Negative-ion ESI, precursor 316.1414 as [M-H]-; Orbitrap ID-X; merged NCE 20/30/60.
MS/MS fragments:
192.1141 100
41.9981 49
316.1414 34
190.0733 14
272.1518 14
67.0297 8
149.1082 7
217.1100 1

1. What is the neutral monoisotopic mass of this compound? 317.1488
2. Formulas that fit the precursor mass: C11H24FNO8 (+0.3 ppm), C15H19N5O3 (-0.4 ppm), C12H23ClF3N3O (+1.6 ppm), C10H20ClN9O (+2.3 ppm), C8H25ClN7O2P (-2.9 ppm); 16 CHNOPSFCl formulas within 5 ppm
3. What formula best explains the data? C15H19N5O3
4. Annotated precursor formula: C15H18N5O3-
5. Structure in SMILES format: c1(C(=O)Nc2ccn(CC(=O)O)n2)cnn(C2CCCCC2)c1
